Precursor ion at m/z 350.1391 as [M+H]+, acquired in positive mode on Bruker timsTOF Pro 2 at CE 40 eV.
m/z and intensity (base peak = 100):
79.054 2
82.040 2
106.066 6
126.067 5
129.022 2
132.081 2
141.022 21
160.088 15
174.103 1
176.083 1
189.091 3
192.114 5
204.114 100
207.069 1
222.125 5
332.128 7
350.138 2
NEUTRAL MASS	349.1306
FORMULA	C16H20ClN5O2
RDBE	9
SMILES	OC1CC(c2nnc3n2CCOC3)CC1CNc1ncccc1Cl
